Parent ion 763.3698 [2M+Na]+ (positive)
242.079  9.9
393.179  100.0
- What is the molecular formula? C21H26N2O4
- Formula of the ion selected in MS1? C42H52N4NaO8+
- Assign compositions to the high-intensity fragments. 393.179 C21H26N2NaO4+; 242.079 C12H13NNaO3+
- Structural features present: carboxylic acid, amide, lactam, benzene ring, pyrrolidine
- SMILES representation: O=C1Nc2ccccc2CC1CCC(=O)N1C(C(=O)O)CC2CCCCC21
- Compound: 1-[3-(2-oxo-1,2,3,4-tetrahydroquinolin-3-yl)propanoyl]-octahydro-1H-indole-2-carboxylic acid
- Which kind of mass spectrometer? Bruker timsTOF Pro 2
- Which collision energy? 20/40/60 eV combined
- Collision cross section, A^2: 273.6
